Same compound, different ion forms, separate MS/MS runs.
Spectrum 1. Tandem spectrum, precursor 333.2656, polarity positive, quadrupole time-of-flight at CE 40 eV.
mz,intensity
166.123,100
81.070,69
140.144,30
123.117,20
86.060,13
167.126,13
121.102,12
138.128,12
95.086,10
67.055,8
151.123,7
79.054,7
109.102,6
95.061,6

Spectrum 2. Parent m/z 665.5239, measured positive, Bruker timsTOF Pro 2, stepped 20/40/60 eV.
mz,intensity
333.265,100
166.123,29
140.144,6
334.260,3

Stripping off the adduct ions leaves 332.2583 from 333.2656 as [M+H]+, 332.2583 from 665.5239 as [2M+H]+.
formula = C19H32N4O
fragments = from the [2M+H]+ precursor, 333.265 C19H33N4O+, 166.123 C10H16NO+, 140.144 C9H18N+
smiles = CC(C)C(CNC(=O)N1CCC2(CCCCC2)C1)c1ccnn1C
